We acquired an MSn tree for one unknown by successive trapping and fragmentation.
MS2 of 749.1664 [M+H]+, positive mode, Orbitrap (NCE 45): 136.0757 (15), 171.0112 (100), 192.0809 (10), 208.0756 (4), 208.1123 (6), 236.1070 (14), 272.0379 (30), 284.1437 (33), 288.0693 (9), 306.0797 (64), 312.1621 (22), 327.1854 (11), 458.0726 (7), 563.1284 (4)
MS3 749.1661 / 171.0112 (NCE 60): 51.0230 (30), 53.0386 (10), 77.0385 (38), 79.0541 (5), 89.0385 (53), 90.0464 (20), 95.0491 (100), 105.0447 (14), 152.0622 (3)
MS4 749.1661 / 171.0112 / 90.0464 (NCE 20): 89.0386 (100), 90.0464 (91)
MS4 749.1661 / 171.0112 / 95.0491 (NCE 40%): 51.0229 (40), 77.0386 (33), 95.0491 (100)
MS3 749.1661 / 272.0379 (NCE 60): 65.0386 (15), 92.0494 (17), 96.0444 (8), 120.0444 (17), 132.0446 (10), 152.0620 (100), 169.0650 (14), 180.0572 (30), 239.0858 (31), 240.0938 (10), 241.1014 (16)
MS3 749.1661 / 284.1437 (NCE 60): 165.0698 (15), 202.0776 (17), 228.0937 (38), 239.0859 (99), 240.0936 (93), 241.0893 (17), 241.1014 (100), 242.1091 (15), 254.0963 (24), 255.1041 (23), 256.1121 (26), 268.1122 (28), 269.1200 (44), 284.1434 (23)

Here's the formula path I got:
C37H37N2O9S3+, minus C30H30N2O6S2 gives C7H7O3S+, minus HO3S gives C7H6+
C37H37N2O9S3+, minus C23H27NO6S2 gives C14H10NO3S+
{"formula": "C37H36N2O9S3", "class": "Benzene and substituted derivatives / Phenylmethylamines", "smiles": "CCN(Cc1cccc(S(=O)(=O)[O-])c1)c1ccc(C(=C2C=CC(=[N+](CC)Cc3cccc(S(=O)(=O)O)c3)C=C2)c2ccccc2S(=O)(=O)O)cc1", "name": "Brillant blue"}
